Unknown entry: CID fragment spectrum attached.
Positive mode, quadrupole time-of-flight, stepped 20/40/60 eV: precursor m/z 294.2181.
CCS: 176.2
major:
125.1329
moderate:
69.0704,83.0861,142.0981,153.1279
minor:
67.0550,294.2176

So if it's [M+H]+, the molecule itself is 294.2181 - 1.0073 = 293.2108 Da.
10 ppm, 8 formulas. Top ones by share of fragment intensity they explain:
C9H27N9S -0.6 ppm, 100%
C16H27N3O2 +1.7 ppm, 100%
C14H32NO3P -3.9 ppm, 96%
C9H24FN9O +7.0 ppm, 100%
Fragment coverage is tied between C16H27N3O2 and C9H27N9S; the assignment is C16H27N3O2 (+1.7 ppm, RDBE 5).
Going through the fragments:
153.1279 C10H17O+, loss of C6H11N3O
142.0981 C6H12N3O+, loss of C10H16O
125.1329 C9H17+, loss of C7H11N3O2
83.0861 C6H11+, loss of C10H17N3O2
69.0704 C5H9+, loss of C11H19N3O2
Substructure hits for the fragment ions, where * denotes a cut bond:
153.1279 *C(=O)C1CC(C)CC(C)(C)C1
142.0981 *N(C)C(C)c1nc(C)no1
125.1329 *C1CC(C)CC(C)(C)C1
83.0861 *C(C)CC(*)(C)C
It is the C16H27N3O2 compound drawn as Cc1noc(C(C)N(C)C(=O)C2CC(C)CC(C)(C)C2)n1.
